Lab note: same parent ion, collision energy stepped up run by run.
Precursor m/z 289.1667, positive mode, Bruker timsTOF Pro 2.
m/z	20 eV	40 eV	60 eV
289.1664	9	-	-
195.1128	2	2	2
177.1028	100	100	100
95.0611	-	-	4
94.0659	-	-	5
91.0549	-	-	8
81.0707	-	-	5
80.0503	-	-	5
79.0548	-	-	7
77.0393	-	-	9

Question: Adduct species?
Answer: [M+H]+
Question: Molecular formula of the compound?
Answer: C15H20N4O2
Question: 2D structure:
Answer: Cc1cc(CNC(=O)c2cc(C3CCCCC3)n[nH]2)on1
